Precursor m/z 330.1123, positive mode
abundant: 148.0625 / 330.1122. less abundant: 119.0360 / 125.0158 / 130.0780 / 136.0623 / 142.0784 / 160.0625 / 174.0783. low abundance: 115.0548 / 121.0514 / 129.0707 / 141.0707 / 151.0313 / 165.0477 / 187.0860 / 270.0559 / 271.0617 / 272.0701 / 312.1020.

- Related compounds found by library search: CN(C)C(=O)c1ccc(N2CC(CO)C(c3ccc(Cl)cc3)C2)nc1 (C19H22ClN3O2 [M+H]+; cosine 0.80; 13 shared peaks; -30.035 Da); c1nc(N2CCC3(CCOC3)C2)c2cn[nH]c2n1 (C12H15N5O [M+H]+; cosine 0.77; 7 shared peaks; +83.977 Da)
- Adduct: [M+H]+
- Monoisotopic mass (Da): 329.1043
- What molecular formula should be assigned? C16H16ClN5O
- Main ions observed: 174.0783 C8H8N5+; 160.0625 C7H6N5+; 148.0625 C6H6N5+; 142.0784 C11H10+; 136.0623 C5H6N5+; 130.0780 C10H10+; 125.0158 C7H6Cl+; 119.0360 C5H3N4+
- SMILES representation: OCC1CN(c2ncnc3nc[nH]c23)CC1c1ccc(Cl)cc1
- Instrument: Bruker timsTOF Pro 2
- Energy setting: 40 eV
- CCS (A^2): 181.3
